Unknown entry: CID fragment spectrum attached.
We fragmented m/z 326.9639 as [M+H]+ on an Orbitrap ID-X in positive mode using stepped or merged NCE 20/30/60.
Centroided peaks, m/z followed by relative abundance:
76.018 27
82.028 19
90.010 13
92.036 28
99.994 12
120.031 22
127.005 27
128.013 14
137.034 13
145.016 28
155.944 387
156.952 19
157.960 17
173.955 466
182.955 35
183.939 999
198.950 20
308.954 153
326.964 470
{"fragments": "308.954 C11H7BrClN4+; 183.939 C6H3BrNO+; 182.955 C6H4BrN2+; 155.944 C5H3BrN+", "formula": "C11H8BrClN4O", "smiles": "O=C(NNc1cccc(Cl)n1)c1cncc(Br)c1", "name": "5-bromo-N'-(6-chloro-2-pyridinyl)nicotinohydrazide"}
